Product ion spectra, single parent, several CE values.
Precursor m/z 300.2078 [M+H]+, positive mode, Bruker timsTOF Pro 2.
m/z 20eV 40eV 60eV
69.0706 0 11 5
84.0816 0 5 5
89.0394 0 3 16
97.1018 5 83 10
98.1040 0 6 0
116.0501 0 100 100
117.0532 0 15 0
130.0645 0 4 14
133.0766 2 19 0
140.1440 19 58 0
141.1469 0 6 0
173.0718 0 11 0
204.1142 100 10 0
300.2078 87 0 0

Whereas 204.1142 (C11H14N3O+) is the most intense fragment under gentle conditions, 116.0501 (C8H6N+) prevails under harsh ones.
1. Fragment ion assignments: 204.1142 C11H14N3O+, 173.0718 C10H9N2O+, 140.1440 C9H18N+, 133.0766 C8H9N2+, 130.0645 C9H8N+, 116.0501 C8H6N+, 97.1018 C7H13+, 89.0394 C7H5+
2. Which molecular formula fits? C18H25N3O
3. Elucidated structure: CN(CC(=O)NCc1ccc(C#N)cc1)C1CCCC(C)C1
